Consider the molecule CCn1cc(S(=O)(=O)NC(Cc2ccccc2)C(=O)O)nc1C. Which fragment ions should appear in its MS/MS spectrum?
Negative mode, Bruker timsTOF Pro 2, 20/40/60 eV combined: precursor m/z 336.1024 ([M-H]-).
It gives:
strong (>30%): 109.076 [C6H9N2-] 173.039 [C6H9N2O2S-] 336.102 [C15H18N3O4S-]
medium (5-30%): 147.045 [C9H7O2-] 160.018 [C4H6N3O2S-] 188.050 [C6H10N3O2S-]
weak (<5%): 81.045 [C4H5N2-] 103.054 [C8H7-]
CCS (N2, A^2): 192.9
